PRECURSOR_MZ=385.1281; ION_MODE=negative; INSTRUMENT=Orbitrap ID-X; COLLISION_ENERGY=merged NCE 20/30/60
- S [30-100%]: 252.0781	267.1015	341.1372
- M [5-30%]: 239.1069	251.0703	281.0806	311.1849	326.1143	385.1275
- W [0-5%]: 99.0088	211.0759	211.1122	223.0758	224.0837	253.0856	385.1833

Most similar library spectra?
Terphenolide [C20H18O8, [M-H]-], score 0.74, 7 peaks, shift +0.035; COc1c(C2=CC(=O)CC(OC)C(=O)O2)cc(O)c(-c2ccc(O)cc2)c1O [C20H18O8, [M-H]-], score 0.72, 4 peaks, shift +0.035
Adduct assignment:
[M-H]-
Formula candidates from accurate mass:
C15H31O5PS2 (+0.8 ppm), C10H15F5N10O (+0.9 ppm), C12H19ClF4N8 (-0.9 ppm), C10H23F4N4O5P (+3.0 ppm), C21H22O7 (-3.0 ppm); 65 CHNOPSFCl formulas within 5 ppm
Formula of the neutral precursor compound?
C21H22O7
Determine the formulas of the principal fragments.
341.1372 C20H21O5-, 267.1015 C17H15O3-, 252.0781 C16H12O3-
Neutral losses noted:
CO2 (carbon dioxide) to 341.1372
Is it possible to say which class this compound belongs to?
Lipids and lipid-like molecules > Steroids and steroid derivatives > Oxasteroids and derivatives
List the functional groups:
lactone, ketone, alcohol, methoxy, furan
Structural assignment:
C(OC)C1OC(=O)c2coc3c2C1(C)C1=C(C3=O)C2CCC(=O)C2(C)CC1O
